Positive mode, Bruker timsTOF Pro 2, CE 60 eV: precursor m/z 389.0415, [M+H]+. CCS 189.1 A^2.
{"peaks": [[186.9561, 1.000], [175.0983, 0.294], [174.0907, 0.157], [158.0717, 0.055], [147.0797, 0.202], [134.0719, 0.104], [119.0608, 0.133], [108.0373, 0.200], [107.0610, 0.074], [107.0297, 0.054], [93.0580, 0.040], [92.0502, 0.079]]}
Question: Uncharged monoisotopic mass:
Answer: 388.0335
Question: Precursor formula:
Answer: C17H15BrFN4O+
Question: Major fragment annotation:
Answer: 186.9561 C7H5BrF+, 175.0983 C9H11N4+, 158.0717 C9H8N3+, 108.0373 C7H5F+, 107.0297 C7H4F+
Question: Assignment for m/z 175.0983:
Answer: C9H11N4+
Question: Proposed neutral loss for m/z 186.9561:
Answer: C10H10N4O
Question: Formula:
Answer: C17H14BrFN4O
Question: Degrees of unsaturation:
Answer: 12
Question: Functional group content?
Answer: amide; benzene ring; aryl fluoride; aryl bromide
Question: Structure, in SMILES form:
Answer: Cc1nc(-c2cccc(NC(=O)Cc3cc(F)ccc3Br)c2)n[nH]1
